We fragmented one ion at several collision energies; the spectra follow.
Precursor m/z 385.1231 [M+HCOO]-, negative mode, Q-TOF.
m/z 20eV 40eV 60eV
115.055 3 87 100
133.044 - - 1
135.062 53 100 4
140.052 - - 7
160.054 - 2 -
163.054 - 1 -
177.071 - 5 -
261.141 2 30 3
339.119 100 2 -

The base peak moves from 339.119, C16H20FN2O3S-, at the lowest energy to 115.055, C9H7-, at the highest.
Q: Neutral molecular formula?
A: C16H21FN2O3S
Q: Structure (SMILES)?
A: C(=Cc1ccccc1F)CC(=O)NC1CCCN(S(C)(=O)=O)C1
